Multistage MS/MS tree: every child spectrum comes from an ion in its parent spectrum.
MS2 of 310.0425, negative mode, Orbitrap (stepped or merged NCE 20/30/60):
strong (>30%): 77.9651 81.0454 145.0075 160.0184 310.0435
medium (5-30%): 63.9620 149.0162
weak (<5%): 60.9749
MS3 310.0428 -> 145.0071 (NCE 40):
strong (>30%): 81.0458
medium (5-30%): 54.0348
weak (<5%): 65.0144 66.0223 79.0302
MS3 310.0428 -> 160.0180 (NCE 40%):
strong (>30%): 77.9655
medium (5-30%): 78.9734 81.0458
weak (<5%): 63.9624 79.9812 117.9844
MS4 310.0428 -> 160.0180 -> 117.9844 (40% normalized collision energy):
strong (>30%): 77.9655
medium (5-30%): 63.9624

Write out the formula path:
C13H13ClN3O2S- -(C9H8ClN)-> C4H5N2O2S-
C13H13ClN3O2S- -(C9H7Cl)-> C4H6N3O2S- -(C2H4N)-> C2H2N2O2S-
adduct: [M-H]-
formula: C13H14ClN3O2S
smiles: Cn1cc(S(=O)(=O)NC2CCc3c(Cl)cccc32)cn1
